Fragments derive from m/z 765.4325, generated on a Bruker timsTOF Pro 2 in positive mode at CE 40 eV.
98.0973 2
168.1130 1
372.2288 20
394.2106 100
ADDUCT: [2M+Na]+
FORMULA: C21H29N3O3
PRECURSOR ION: C42H58N6NaO6+
FRAGMENTS: 394.2106 C21H29N3NaO3+
GROUPS: amide; benzene ring
SMILES: N1(C(=O)C(C)Oc2cc(C)ccc2C(C)C)CCCCCC1c1ncon1
NAME: 2-[5-methyl-2-(propan-2-yl)phenoxy]-1-[2-(1,2,4-oxadiazol-3-yl)azepan-1-yl]propan-1-one
